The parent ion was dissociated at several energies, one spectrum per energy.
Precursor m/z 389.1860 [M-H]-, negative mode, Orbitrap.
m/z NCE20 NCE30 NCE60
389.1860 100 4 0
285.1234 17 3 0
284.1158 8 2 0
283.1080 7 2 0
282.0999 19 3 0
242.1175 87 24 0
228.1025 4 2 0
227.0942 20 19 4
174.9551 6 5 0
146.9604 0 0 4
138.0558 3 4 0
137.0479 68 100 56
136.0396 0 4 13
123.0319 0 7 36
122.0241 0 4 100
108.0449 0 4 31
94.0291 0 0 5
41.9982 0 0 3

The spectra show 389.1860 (C24H25N2O3-) as the strongest signal at low energy, with 122.0241 (C6H4NO2-) taking its place at high energy.
What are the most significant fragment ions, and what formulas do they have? 285.1234 C16H17N2O3-; 282.0999 C16H14N2O3-; 242.1175 C15H16NO2-; 227.0942 C14H13NO2-; 137.0479 C7H7NO2-; 136.0396 C7H6NO2-; 123.0319 C6H5NO2-; 122.0241 C6H4NO2-. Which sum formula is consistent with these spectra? C24H26N2O3. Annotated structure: Cc1ccc(COc2cn(CC(=O)NCCc3ccccc3)c(C)cc2=O)cc1.
